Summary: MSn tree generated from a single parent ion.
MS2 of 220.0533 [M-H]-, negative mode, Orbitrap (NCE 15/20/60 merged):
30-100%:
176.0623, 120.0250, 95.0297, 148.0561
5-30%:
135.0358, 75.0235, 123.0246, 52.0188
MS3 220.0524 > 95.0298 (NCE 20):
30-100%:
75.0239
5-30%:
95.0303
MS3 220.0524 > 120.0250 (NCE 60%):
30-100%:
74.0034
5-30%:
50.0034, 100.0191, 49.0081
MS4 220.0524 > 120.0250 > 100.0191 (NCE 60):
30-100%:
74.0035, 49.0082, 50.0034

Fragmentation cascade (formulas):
C10H7FN3O2- -(C4H3N3O2)-> C6H4F-
{"formula": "C10H8FN3O2", "smiles": "O=C(O)c1cn(Cc2cccc(F)c2)nn1", "name": "1-(3-fluorobenzyl)-1H-1,2,3-triazole-4-carboxylic acid"}
